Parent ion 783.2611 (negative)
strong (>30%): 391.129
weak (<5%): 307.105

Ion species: [2M-H]-. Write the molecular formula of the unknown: C20H19F3N2O3. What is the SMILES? c1ccc(N2CCCC2=O)cc1C(=O)NCc1ccc(OCC(F)(F)F)cc1. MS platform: Bruker timsTOF Pro 2. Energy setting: 20/40/60 eV combined. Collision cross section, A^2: 262.3.
